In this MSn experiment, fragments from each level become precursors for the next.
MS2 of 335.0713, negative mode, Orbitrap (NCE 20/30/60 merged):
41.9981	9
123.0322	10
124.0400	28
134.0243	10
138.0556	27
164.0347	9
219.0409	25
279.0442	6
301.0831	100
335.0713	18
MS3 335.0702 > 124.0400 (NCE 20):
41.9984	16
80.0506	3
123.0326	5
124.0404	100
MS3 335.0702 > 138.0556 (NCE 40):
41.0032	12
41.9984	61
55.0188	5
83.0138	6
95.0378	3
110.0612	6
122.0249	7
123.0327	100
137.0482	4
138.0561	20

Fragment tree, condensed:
C15H15N2O5S- -(C9H9NO3S)-> C6H6NO2-
C15H15N2O5S- -(C8H7NO3S)-> C7H8NO2-
1. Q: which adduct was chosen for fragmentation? [M-H]-
2. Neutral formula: C15H16N2O5S
3. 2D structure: CC1SC(C)C(=O)N(CC(=O)Nc2ccc3c(c2)OCO3)C1=O
